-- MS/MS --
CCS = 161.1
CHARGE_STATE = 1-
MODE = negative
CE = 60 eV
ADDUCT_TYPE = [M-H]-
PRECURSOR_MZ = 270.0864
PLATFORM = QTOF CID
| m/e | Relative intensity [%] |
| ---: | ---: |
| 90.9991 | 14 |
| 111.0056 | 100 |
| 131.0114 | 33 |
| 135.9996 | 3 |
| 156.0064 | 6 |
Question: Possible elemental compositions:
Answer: C12H12F3N3O (+1.6 ppm), C11H23Cl2NS (+3.1 ppm), C15H11F2N3 (+5.8 ppm); 24 CHNOPSFCl formulas within 10 ppm
Question: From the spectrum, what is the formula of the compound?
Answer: C12H12F3N3O
Question: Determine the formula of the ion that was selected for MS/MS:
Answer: C12H11F3N3O-
Question: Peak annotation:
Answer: 131.0114 C6H2F3-; 111.0056 C6HF2-; 90.9991 C6F-
Question: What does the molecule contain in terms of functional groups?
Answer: benzene ring, aryl fluoride
Question: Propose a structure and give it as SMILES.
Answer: CC(C)c1nnc(NCc2cc(F)c(F)c(F)c2)o1
